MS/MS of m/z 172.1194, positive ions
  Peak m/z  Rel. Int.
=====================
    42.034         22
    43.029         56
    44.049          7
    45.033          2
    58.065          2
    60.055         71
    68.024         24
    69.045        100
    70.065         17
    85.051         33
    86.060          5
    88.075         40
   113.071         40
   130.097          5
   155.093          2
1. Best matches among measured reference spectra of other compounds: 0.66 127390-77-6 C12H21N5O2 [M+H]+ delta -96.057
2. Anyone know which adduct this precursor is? [M+H]+
3. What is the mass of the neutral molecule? 171.1120
4. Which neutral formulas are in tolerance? C6H13N5O (+0.7 ppm)
5. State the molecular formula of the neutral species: C6H13N5O
6. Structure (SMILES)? N=C(N=C(N)N)N1CCOCC1
7. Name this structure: N-carbamimidoylmorpholine-4-carboximidamide
8. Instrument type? Orbitrap ID-X
9. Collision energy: NCE 60
